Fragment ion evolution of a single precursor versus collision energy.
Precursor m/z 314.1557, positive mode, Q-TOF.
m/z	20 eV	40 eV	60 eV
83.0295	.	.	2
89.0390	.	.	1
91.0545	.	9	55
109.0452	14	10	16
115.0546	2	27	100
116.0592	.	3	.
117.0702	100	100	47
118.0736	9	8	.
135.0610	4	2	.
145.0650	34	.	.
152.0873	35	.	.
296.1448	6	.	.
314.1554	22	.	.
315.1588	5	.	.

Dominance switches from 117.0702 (C9H9+) to 115.0546 (C9H7+) across the collision energy range.
Precursor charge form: [M+H]+. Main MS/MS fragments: 152.0873 C9H11FN+; 145.0650 C10H9O+; 117.0702 C9H9+; 115.0546 C9H7+; 109.0452 C7H6F+; 91.0545 C7H7+. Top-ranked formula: C19H20FNO2. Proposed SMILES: c1cccc(C2(C(=O)NC(CO)Cc3ccc(F)cc3)CC2)c1. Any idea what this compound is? N-[1-(4-fluorophenyl)-3-hydroxypropan-2-yl]-1-phenylcyclopropane-1-carboxamide.
